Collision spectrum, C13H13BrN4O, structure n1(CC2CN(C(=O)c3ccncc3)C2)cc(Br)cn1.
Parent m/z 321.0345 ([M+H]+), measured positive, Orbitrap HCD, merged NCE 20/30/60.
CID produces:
```
135.055[999] C7H7N2O+
321.034[839] C13H14BrN4O+
79.041[410] C5H5N+
241.992[232] C8H9BrN3O+
107.036[214] C6H5NO+
175.086[212] C10H11N2O+
158.955[79] C4H4BrN2+
80.049[78] C5H6N+
```
